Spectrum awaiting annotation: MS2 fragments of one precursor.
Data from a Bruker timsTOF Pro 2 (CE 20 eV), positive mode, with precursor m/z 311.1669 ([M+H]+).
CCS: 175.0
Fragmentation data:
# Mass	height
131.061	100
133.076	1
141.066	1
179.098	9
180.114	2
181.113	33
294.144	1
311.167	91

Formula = C18H19FN4
Smiles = Fc1cccc(C2CNCCN2Cc2ccc3cn[nH]c3c2)c1
Name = 6-{[2-(3-fluorophenyl)piperazin-1-yl]methyl}-1H-indazole
